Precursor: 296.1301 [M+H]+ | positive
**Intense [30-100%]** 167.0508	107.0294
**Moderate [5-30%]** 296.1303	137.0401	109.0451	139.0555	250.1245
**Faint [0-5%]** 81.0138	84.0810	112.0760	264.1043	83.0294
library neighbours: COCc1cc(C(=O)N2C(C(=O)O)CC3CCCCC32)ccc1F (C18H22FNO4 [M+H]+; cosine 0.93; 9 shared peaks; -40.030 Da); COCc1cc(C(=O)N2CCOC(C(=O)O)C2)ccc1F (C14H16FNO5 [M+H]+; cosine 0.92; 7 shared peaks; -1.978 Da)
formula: C15H18FNO4
smiles: COCc1cc(C(=O)N2CCC(C)(C(=O)O)C2)ccc1F
name: 1-[4-fluoro-3-(methoxymethyl)benzoyl]-3-methylpyrrolidine-3-carboxylic acid
instrument: Bruker timsTOF Pro 2
collision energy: stepped 20/40/60 eV
ccs: 167.5
